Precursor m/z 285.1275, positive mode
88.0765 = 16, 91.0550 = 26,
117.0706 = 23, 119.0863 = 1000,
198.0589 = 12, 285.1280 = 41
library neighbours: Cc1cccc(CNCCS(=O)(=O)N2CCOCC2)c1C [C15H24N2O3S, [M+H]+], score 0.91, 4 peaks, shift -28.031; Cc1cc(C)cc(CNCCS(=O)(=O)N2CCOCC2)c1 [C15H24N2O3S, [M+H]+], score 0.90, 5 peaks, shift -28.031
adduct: [M+H]+
candidate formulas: C13H20N2O3S (+2.7 ppm), C14H21O4P (+8.7 ppm), C10H24N2O3S2 (-9.2 ppm); 29 CHNOPSFCl formulas within 10 ppm
formula: C13H20N2O3S
precursor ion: C13H21N2O3S+
fragments: 119.0863 C9H11+
groups: sulfonamide, benzene ring, morpholine
smiles: Cc1ccccc1CCNS(=O)(=O)N1CCOCC1
instrument: Bruker timsTOF Pro 2
collision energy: 20 eV
ccs: 152.6
